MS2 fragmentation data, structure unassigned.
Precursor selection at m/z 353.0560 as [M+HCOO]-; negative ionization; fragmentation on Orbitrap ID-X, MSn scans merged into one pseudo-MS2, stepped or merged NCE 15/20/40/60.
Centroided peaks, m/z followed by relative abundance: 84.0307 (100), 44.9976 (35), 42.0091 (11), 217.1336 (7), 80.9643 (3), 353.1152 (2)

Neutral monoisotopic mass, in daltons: 308.0589. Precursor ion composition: C13H11ClFN6O3-. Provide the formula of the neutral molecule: C12H10ClFN6O. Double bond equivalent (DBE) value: 10. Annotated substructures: benzene ring; furan; aryl fluoride; aryl chloride. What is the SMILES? Nc1nnnn1NCc1ccc(-c2ccc(F)c(Cl)c2)o1.
